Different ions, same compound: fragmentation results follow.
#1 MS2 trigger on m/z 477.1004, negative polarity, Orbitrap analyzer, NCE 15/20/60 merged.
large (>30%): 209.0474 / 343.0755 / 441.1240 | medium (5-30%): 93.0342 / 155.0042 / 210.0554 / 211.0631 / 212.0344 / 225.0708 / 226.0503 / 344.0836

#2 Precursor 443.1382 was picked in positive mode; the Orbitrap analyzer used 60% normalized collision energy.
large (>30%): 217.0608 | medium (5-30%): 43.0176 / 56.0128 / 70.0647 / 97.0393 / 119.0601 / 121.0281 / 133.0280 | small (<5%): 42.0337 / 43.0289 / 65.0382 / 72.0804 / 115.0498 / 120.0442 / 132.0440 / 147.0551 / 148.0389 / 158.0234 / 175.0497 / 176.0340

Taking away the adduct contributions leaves 442.1310 from 477.1004 as [M+Cl]-, 442.1309 from 443.1382 as [M+H]+.
Neutral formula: C21H22N4O5S. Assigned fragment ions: from the [M+H]+ precursor, 217.0608 C11H9N2O3+; 133.0280 C8H5O2+; 121.0281 C7H5O2+; 97.0393 C4H5N2O+; 70.0647 C4H8N+. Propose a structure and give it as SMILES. Cc1nc(COc2ccc(C(=O)Nc3ccc(S(=O)(=O)N(C)C4CC4)cc3)cc2)no1.
